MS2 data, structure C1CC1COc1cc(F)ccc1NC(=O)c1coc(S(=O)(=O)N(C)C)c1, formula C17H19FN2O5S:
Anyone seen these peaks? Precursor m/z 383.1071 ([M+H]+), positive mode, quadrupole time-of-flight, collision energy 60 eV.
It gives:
ms2 = {82.0654: 100, 110.0603: 59, 202.0173: 40, 95.0374: 20, 94.0051: 15, 95.0132: 15, 83.0294: 8, 91.0543: 7, 92.0170: 6, 80.0122: 5, 156.9602: 5, 149.0392: 5}
CCS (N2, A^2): 192.9
